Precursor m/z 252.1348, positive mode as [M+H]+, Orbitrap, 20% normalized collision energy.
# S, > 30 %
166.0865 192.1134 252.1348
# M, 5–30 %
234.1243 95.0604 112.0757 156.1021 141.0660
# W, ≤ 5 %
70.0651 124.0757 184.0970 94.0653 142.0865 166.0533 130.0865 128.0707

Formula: C12H17N3O3
Smiles: C1(CC(=O)O)CCCN1C(=O)C(C)n1cccn1
